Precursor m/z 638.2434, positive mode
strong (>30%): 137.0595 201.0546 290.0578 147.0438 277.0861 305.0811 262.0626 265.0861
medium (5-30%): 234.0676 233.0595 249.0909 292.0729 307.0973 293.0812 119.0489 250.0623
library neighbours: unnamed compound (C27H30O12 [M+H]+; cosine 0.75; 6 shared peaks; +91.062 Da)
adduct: [M+NH4]+
neutral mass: 620.2105
formula: C30H36O14
precursor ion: C30H40NO14+
class: Phenylpropanoids and polyketides / 2-arylbenzofuran flavonoids
smiles: COc1cc(C2Oc3c(OC)cc(C=CC(=O)OCC4OC(OC(C)(C)C(=O)O)C(O)C(O)C4O)cc3C2CO)ccc1O
instrument: Orbitrap ID-X
collision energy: NCE 60%
